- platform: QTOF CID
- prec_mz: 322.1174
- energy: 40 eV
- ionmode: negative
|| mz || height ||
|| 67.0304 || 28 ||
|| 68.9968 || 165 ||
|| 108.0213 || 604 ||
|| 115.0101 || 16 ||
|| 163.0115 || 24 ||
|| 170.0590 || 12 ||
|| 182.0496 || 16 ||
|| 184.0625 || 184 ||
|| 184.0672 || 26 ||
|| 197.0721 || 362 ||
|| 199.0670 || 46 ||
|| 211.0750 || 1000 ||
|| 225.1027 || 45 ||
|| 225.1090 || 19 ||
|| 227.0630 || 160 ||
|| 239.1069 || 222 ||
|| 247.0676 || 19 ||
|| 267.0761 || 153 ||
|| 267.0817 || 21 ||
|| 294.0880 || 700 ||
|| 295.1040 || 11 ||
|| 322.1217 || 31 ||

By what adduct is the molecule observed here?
[M-H]-
Exact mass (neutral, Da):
323.1245
What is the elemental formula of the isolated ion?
C16H15F3N3O-
Can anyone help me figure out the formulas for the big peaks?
294.0880 C14H11F3N3O-, 197.0721 C12H9N2O-, 108.0213 C4H2N3O-
Write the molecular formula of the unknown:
C16H16F3N3O
What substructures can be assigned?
amide, benzene ring, pyrazole, trifluoromethyl
Tentative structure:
c1cc(C2CCC2)ccc1C(=O)Nc1cnn(CC(F)(F)F)c1
